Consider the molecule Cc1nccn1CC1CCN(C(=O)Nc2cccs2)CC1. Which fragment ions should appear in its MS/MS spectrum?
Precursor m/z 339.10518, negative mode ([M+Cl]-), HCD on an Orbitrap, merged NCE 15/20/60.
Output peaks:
# Ion m/z;Abundance %;Ion
80.97991;6;C4HS-
81.04515;33;C4H5N2-
95.99064;7;
96.99849;13;C4H3NS-
123.98553;10;
303.12843;100;C15H19N4OS-
